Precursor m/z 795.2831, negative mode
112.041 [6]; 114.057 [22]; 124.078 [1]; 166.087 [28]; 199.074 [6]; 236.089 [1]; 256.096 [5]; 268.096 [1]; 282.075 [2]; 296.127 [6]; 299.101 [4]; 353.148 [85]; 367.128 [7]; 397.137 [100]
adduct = [2M-H]-
neutral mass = 398.1453
formula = C19H21F3N2O4
precursor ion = C38H41F6N4O8-
groups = carboxylic acid; amide; lactam; benzene ring; pyrrolidine; trifluoromethyl
name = 1-{1-methyl-6-oxo-2-[4-(trifluoromethyl)phenyl]piperidine-3-carbonyl}pyrrolidine-3-carboxylic acid
smiles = CN1C(=O)CCC(C(=O)N2CCC(C(=O)O)C2)C1c1ccc(C(F)(F)F)cc1
instrument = Bruker timsTOF Pro 2
collision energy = 60 eV
ccs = 268.8
